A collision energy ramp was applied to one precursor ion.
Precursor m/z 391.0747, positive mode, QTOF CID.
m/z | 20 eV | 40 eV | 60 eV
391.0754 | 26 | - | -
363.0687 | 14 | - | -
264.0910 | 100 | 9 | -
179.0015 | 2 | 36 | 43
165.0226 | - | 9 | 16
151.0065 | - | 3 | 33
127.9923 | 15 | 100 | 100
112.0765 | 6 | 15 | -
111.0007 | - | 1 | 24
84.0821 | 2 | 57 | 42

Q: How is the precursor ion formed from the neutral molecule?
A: [M+H]+
Q: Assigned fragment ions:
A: 165.0226 C6H5N4S+; 151.0065 C5H3N4S+; 112.0765 C6H10NO+; 84.0821 C5H10N+
Q: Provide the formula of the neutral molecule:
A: C16H15ClN6O2S
Q: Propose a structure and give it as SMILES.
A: O=C(Nc1cnns1)N1CCCC(c2nc(-c3ccc(Cl)cc3)no2)C1
